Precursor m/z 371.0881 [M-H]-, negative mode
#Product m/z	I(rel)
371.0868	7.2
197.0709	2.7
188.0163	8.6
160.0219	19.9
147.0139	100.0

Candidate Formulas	C19H20N2O2S2 (-3.3 ppm), C10H22FN6O2PS2 (-3.6 ppm), C17H14F2N6S (-4.0 ppm), C19H17F5S (-4.7 ppm), C14H23F2O5PS (-4.9 ppm); 78 CHNOPSFCl formulas within 5 ppm
Formula	C19H20N2O2S2
Smiles	O=C(CSc1c[nH]c2ccccc12)N1CCSC(c2ccco2)CC1
Instrument	Orbitrap ID-X, MSn scans merged into one pseudo-MS2
Collision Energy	stepped or merged NCE 20/30/40/60
